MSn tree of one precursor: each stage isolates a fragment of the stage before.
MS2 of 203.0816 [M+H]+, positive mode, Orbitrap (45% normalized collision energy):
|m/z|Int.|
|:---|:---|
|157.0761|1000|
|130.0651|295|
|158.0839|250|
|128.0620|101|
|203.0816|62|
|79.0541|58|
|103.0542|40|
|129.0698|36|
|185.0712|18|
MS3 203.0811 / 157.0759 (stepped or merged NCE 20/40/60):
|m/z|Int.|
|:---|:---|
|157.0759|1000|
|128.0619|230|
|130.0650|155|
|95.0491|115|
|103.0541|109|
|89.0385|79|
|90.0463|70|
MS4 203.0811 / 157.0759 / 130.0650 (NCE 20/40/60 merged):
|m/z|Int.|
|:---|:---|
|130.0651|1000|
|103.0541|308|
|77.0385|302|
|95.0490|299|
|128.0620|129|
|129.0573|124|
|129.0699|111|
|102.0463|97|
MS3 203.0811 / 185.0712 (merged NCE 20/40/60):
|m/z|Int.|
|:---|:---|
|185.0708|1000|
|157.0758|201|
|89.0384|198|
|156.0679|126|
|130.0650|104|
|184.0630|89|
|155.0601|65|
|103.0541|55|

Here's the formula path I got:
C11H11N2O2+, minus CH2O2 gives C10H9N2+, minus CHN gives C9H8N+
C11H11N2O2+, minus H2O gives C11H9N2O+
Question: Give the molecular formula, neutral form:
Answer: C11H10N2O2
Question: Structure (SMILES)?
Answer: O=C(O)Cc1ccc(-n2cccn2)cc1
